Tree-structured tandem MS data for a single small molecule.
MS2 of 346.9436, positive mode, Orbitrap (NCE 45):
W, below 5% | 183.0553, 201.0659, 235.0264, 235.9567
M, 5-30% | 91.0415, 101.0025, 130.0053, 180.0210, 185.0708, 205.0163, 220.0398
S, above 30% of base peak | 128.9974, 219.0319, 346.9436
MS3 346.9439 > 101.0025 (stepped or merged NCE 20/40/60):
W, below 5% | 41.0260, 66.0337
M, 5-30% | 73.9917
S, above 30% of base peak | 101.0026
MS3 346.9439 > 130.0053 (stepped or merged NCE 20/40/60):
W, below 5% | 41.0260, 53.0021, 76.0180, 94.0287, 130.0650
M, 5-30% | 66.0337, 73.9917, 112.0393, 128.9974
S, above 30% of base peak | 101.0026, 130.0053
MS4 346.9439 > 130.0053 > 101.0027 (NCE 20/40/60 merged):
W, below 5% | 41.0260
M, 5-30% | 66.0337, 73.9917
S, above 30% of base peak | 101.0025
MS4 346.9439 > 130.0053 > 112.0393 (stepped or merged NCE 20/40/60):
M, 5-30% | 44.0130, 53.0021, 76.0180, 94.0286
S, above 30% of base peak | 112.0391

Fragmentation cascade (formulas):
C11H9ClIN2O+ -(C6H4IN)-> C5H5ClNO+ -(CHO)-> C4H4ClN+
adduct	[M+H]+
formula	C11H8ClIN2O
smiles	Cc1nc(I)ccc1Oc1ccnc(Cl)c1
name	3-((2-chloropyridin-4-yl)oxy)-6-iodo-2-methylpyridine
